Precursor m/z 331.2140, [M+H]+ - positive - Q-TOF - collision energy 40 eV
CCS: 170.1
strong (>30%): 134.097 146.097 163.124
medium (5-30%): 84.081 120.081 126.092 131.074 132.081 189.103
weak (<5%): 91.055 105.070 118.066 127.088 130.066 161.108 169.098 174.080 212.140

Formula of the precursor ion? C18H27N4O2+. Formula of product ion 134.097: C9H12N+. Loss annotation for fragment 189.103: C7H14N2O. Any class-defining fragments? 84.081 = tetrahydropyridinium (piperidine type). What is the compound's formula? C18H26N4O2. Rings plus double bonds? 8. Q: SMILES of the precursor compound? CC(=O)N1CCC(NC(=O)N2CCN(C)c3ccccc3C2)CC1.
